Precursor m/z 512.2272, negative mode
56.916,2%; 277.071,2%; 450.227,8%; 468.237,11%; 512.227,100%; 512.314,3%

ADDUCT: [M-H]-
CANDIDATE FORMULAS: C19H40ClF4N5S2 (-1.0 ppm), C20H38F2N5O4PS (-1.1 ppm), C23H36ClN5O6 (-1.8 ppm), C22H39ClF2N3O4P (+1.9 ppm), C28H35NO8 (-3.5 ppm); 120 CHNOPSFCl formulas within 5 ppm
FORMULA: C28H35NO8
RDBE: 12
CLASS: Carboxylic acids and derivatives / Amino acids, peptides, and analogues
SMILES: CC(C)=CCCC1(C)Oc2cc3c(c4c2C2C(O4)C(C)(O)CCC21)CN(C(CCC(=O)O)C(=O)O)C3=O
INSTRUMENT: Orbitrap ID-X
COLLISION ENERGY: NCE 20
